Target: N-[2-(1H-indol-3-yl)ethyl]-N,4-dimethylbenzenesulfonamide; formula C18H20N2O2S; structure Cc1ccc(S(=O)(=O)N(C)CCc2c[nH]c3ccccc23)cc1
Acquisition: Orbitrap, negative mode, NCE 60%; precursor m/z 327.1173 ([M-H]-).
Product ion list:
+++ (> 30 %):
184.043 [C8H10NO2S-] 120.081 64.970 [HO2S-]
++ (5–30 %):
123.027 118.065 [C8H8N-] 111.024 93.996 [CH4NO2S-] 91.981 [CH2NO2S-] 63.962 [O2S-]
